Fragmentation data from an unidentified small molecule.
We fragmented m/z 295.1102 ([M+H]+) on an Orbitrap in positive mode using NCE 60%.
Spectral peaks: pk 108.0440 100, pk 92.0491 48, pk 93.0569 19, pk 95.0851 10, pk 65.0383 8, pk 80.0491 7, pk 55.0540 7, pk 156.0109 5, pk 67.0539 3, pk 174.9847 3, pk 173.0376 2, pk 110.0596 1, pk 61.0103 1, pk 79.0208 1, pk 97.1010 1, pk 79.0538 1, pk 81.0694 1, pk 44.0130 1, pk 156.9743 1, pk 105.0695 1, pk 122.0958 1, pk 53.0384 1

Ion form [M+H]+; neutral M computed as 295.1102 - 1.0073 = 294.1029.
formula_candidates=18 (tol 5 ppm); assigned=C14H18N2O3S; error=-3.0 ppm; rdbe=7
Annotated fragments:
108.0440 C6H6NO+, loss of C8H13NO2S
95.0851 C7H11+, loss of C7H8N2O3S
93.0569 C6H7N+, loss of C8H12NO3S
92.0491 C6H6N+, loss of C8H13NO3S
65.0383 C5H5+, loss of C9H14N2O3S
Product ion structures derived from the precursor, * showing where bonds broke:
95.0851 *C1CCC2CC2C1
93.0569 *Cc1cccnc1
92.0491 *Cc1cccnc1
We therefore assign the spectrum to O=C(NS(=O)(=O)Cc1cccnc1)C1CCC2CC2C1, a compound of formula C14H18N2O3S.
